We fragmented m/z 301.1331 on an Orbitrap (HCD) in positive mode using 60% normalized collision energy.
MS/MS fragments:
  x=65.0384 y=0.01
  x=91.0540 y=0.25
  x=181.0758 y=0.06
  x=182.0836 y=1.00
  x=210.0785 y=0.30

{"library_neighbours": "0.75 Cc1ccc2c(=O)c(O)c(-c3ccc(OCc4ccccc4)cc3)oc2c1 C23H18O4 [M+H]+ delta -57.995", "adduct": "[M+H]+", "formula": "C20H16N2O", "diagnostic_ions": "91.0540 = benzyl/tropylium", "groups": "benzene ring; imidazole", "smiles": "c1ccc(COc2ccc(-c3nc4ccccc4[nH]3)cc2)cc1"}
